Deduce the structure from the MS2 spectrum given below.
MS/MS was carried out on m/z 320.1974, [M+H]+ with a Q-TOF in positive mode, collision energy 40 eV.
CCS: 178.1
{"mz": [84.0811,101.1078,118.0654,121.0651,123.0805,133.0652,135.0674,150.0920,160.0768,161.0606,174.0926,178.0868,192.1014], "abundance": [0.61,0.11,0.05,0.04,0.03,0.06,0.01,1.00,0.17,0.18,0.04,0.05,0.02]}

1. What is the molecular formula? C17H25N3O3
2. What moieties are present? amide, methoxy, primary amine, benzene ring, piperidine
3. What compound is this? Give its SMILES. COc1cccc(CC(NC(C)=O)C(=O)N2CCCC(N)C2)c1
